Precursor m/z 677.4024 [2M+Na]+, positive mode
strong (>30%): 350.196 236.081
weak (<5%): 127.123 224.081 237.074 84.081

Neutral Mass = 327.2059
Formula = C18H25N5O
Fragments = 350.196 C18H25N5NaO+; 236.081 C14H10N3O+; 224.081 C11H11N3NaO+; 127.123 C7H15N2+
Rdbe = 9
Smiles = CCN1CCN(CCC(=O)Nc2ccn(-c3ccccc3)n2)CC1
Instrument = Bruker timsTOF Pro 2
Collision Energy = 60 eV
Ccs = 266.0
